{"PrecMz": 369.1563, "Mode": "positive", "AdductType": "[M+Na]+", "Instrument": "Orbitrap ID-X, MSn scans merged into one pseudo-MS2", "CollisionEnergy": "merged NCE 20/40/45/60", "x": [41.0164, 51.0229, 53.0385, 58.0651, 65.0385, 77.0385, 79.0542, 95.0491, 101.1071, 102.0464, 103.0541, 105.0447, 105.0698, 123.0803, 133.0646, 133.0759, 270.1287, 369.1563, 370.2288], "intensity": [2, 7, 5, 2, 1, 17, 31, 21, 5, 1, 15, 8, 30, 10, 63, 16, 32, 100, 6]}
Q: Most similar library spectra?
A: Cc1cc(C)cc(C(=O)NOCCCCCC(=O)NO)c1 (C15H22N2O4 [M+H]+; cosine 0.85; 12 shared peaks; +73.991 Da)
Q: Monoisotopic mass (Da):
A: 346.1681
Q: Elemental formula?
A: C22H22N2O2
Q: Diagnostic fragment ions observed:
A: 77.0385 = phenyl
Q: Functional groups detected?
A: amide, benzene ring
Q: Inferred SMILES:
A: CC(C)C(=O)Nc1cccc(NC(=O)Cc2cccc3ccccc23)c1
